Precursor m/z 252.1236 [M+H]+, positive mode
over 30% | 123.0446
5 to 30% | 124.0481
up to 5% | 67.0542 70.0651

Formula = C13H17NO4
Fragments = 123.0446 C7H7O2+
Rdbe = 6
Groups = carboxylic acid, amide, pyrrolidine, furan
Smiles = Cc1cc(C)c(C(=O)N2CCCC2CC(=O)O)o1
Instrument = Bruker timsTOF Pro 2
Collision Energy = 40 eV
Ccs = 155.0
